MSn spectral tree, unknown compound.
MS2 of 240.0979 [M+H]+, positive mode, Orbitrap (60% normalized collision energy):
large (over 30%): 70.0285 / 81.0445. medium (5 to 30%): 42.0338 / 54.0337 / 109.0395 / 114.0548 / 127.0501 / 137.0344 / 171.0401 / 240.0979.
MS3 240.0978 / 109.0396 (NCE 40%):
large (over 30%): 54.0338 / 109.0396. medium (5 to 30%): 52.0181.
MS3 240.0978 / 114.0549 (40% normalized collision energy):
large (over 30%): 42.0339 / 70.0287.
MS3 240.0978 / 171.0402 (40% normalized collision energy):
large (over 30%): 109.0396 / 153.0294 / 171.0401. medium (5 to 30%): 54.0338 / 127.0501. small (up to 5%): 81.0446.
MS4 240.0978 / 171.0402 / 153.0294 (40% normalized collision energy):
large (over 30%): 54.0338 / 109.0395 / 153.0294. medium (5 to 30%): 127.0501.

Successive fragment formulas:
C10H14N3O4+, minus C5H9NO3 gives C5H5N2O+
C10H14N3O4+, minus C5H6N2O2 gives C5H8NO2+
Q: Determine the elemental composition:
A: C10H13N3O4
Q: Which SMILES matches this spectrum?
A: Cn1nc(C(=O)N2CCOCC2)cc1C(=O)O
